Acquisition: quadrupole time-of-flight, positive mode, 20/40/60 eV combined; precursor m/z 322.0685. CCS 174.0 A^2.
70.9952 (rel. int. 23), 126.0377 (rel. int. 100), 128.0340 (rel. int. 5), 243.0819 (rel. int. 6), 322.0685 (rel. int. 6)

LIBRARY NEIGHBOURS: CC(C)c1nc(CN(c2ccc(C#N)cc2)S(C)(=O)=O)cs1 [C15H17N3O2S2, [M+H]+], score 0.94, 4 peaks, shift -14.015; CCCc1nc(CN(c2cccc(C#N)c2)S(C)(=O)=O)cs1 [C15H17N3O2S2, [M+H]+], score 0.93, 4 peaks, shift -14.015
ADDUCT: [M+H]+
FORMULA: C14H15N3O2S2
SMILES: CCc1nc(CN(c2ccc(C#N)cc2)S(C)(=O)=O)cs1
